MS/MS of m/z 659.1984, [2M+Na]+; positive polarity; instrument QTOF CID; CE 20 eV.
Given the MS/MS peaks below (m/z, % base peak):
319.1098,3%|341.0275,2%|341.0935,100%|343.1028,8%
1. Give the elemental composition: C16H18N2O3S
2. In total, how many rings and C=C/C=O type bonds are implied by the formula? 9
